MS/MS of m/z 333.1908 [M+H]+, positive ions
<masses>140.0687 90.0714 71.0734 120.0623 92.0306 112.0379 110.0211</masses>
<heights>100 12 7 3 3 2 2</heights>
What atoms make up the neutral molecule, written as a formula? C15H23F3N4O
Groups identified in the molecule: amide, tertiary amine, piperidine, pyrazole, trifluoromethyl
Which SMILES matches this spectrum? C(C)(C(=O)N1CCC(c2c[nH]nc2C)CC1)N(C)CC(F)(F)F
Instrument: Bruker timsTOF Pro 2
Which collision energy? 60 eV
Collision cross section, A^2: 179.6
